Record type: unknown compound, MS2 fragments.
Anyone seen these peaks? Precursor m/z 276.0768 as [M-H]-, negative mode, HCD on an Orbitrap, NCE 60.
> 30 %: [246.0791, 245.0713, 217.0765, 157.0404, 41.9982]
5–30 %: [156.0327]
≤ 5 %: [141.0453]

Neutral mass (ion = [M-H]-): 276.0768 + 1.0073 = 277.0841 Da.
5 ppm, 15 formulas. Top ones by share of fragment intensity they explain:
C8H15N5O4S -1.4 ppm, 100%
C16H11N3O2 -3.8 ppm, 100%
C7H13FN7O2P -4.2 ppm, 100%
C8H13ClFN7O -4.8 ppm, 79%
Tie-break: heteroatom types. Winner C16H11N3O2 (-3.8 ppm, RDBE 13); runner-up C8H15N5O4S needs more element kinds.
Explaining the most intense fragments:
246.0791 C16H10N2O-, loss of NO
245.0713 C16H9N2O-, loss of HNO
217.0765 C15H9N2-, loss of CHNO2
Here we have INDIRUBIN-3'-MONOXIME, C16H11N3O2, whose SMILES is O=Nc1c(-c2c(O)[nH]c3ccccc23)[nH]c2ccccc12.
